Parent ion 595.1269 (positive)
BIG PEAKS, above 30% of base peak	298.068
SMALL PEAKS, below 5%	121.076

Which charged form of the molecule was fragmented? [2M+H]+. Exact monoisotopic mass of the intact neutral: 297.0606. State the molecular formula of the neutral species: C12H15N3O2S2. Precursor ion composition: C24H31N6O4S4+. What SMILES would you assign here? O=S(=O)(NCC1CCn2ccnc2C1)c1cccs1. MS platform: Bruker timsTOF Pro 2. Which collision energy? 20/40/60 eV combined. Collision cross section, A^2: 279.9.
